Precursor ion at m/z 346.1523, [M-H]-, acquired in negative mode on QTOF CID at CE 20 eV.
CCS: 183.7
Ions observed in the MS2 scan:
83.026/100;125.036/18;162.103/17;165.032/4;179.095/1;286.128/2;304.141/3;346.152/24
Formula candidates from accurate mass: C16H21N5O4 (+0.6 ppm), C9H27ClN7O3P (-1.7 ppm), C14H28F3NOS2 (+9.0 ppm); 47 CHNOPSFCl formulas within 10 ppm. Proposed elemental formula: C16H21N5O4. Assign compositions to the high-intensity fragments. 304.141 C14H18N5O3-; 165.032 C7H5N2O3-; 162.103 C9H12N3-; 125.036 C5H5N2O2-; 83.026 C3H3N2O-. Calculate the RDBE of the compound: 9. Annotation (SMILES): Cc1nc(C2(NC(=O)Cn3ccc(=O)n(C)c3=O)CCCCC2)no1.
